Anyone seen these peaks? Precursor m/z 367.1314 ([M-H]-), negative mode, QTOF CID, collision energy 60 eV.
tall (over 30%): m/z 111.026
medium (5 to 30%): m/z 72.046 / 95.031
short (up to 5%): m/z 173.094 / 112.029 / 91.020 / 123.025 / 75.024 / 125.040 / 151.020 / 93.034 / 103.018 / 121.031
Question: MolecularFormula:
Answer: C17H21FN2O6
Question: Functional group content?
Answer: carboxylic acid, amide, benzene ring, morpholine, aryl fluoride
Question: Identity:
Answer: 2-[N-({4-[2-(2-fluorophenoxy)acetyl]morpholin-2-yl}methyl)acetamido]acetic acid
Question: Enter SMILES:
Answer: CC(=O)N(CC(=O)O)CC1CN(C(=O)COc2ccccc2F)CCO1
